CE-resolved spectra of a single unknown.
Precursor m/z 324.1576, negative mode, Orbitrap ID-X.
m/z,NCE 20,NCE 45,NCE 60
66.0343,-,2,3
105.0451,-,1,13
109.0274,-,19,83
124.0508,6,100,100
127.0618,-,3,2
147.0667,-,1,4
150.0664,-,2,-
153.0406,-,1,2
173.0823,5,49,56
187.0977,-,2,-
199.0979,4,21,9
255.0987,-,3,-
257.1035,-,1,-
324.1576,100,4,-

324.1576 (C16H18N7O-) dominates at low energy and 124.0508 (C5H6N3O-) at high energy.
1. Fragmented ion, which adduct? [M-H]-
2. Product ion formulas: 199.0979 C11H11N4-; 173.0823 C9H9N4-; 124.0508 C5H6N3O-; 105.0451 C6H5N2-
3. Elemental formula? C16H19N7O
4. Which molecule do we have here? 4-methoxy-6-(4-{6-methyl-5H-pyrrolo[3,2-d]pyrimidin-4-yl}piperazin-1-yl)pyrimidine
5. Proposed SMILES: n1cnc(OC)cc1N1CCN(c2ncnc3cc(C)[nH]c23)CC1
